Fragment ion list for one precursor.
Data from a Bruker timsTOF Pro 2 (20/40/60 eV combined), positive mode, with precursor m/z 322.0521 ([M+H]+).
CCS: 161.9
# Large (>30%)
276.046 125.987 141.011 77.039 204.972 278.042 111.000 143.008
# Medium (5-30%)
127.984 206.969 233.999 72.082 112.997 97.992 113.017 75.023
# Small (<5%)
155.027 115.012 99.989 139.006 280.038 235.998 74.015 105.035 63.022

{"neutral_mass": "321.0438", "neutral_losses": "CH2O2 (formic acid (or H2O + CO)) to 276.046", "formula": "C12H16ClNO5S", "rdbe": "5", "groups": "carboxylic acid; methoxy; sulfonamide; benzene ring; aryl chloride", "smiles": "CCCN(CC(=O)O)S(=O)(=O)c1cc(OC)ccc1Cl"}
